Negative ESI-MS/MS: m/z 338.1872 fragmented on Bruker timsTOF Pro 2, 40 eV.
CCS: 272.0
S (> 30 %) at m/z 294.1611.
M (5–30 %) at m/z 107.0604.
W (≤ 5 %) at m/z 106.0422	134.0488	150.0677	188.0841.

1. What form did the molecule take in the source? [M-H]-
2. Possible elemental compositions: C20H25N3O2 (-0.6 ppm), C12H29N5O4S (+1.3 ppm), C15H26ClN7 (+1.9 ppm), C18H30NO3P (-5.5 ppm), C8H22F5N9 (+7.8 ppm); 28 CHNOPSFCl formulas within 10 ppm
3. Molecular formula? C20H25N3O2
4. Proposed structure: CC1Cc2c(C(=O)N3CCC(c4ccccc4)CC3)n[nH]c2C(C)O1
